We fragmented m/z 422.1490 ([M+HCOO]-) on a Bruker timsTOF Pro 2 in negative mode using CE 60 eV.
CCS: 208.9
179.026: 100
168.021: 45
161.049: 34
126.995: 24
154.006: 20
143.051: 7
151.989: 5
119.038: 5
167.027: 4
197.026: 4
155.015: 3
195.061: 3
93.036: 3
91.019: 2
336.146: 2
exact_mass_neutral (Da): 377.1506
What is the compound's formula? C19H24ClN3O3
Fragmentation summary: 179.026 C10H8ClO-; 168.021 C8H7ClNO-; 154.006 C7H5ClNO-; 143.051 C10H7O-; 126.995 C6H4ClO-
What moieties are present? amide; benzene ring; aryl chloride
Identify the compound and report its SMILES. CCCc1noc(CCCC(=O)NC2CCCOc3cc(Cl)ccc32)n1
